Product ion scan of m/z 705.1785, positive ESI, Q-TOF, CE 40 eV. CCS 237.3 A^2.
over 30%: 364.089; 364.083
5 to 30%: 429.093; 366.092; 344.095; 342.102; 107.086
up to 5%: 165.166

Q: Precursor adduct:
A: [2M+Na]+
Q: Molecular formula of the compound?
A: C15H19NO6S
Q: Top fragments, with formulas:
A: 364.083 C15H19NNaO6S+; 107.086 C8H11+
Q: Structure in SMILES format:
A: O=C(O)c1ccccc1S(=O)(=O)N1CCOC2(CCOCC2)C1
Q: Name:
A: 2-{1,9-dioxa-4-azaspiro[5.5]undecane-4-sulfonyl}benzoic acid
